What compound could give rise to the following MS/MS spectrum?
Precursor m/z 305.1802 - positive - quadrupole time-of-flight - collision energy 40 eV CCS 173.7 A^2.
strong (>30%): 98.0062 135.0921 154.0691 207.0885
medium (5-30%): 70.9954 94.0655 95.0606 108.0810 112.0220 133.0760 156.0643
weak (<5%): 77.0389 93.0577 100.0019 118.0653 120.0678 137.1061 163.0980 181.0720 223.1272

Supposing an [M+H]+ ion, M works out to 305.1802 - 1.0073 = 304.1729 Da.
Of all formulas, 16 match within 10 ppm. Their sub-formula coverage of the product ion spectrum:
C13H25FN4OS -1.3 ppm, 83%
C16H24N4S +2.5 ppm, 87%
C13H22F2N4O2 +6.1 ppm, 80%
C13H28N4S2 -8.6 ppm, 67%
Final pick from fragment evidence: C16H24N4S, at +2.5 ppm, RDBE 7.
Consistent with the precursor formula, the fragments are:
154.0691 C8H12NS+, loss of C8H13N3
135.0921 C8H11N2+, loss of C8H14N2S
98.0062 C4H4NS+, loss of C12H21N3
95.0606 C5H7N2+, loss of C11H18N2S
94.0655 C6H8N+, loss of C10H17N3S
Record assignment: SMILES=C1CCN(Cc2csc(C(C)(C)C)n2)C1c1cnn(C)c1; formula=C16H24N4S
